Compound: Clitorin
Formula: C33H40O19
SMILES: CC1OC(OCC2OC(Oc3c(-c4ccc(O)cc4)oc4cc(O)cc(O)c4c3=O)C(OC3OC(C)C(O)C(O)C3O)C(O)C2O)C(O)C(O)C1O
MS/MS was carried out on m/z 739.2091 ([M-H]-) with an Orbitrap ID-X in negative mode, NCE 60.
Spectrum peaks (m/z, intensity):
strong (>30%): 227.034 255.029 [C14H7O5-] 284.032 [C15H8O6-]
medium (5-30%): 151.003 [C7H3O4-] 256.037 [C14H8O5-] 285.039 [C15H9O6-]
weak (<5%): 229.050 257.044 [C14H9O5-]
